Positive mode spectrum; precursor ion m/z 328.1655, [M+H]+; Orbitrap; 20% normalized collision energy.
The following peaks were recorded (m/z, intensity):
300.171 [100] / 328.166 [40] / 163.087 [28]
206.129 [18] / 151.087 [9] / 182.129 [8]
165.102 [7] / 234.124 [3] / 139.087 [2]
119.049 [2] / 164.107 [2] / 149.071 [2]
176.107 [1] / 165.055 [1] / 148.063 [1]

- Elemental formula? C18H21N3O3
- Putative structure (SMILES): COc1cc(N2CCN(CCOc3ccccc3)CC2=O)ccn1
